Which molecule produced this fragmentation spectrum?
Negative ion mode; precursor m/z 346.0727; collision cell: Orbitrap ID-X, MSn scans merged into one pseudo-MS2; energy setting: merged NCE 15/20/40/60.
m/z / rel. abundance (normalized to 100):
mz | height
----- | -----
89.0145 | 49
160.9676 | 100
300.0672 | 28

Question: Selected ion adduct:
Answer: [M+HCOO]-
Question: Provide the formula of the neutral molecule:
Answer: C13H17Cl2N3O
Question: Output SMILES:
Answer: O=C(Nc1cc(Cl)nc(Cl)c1)NC1CCCCCC1
